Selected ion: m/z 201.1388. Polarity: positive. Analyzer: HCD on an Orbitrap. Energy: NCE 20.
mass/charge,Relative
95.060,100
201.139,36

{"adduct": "[M+H]+", "neutral_mass": "200.1313", "formula": "C13H16N2", "precursor_ion": "C13H17N2+", "fragments": "95.060 C5H7N2+", "class": "Benzene and substituted derivatives / Xylenes", "smiles": "[nH]1cncc1C(C)c1cccc(C)c1C"}
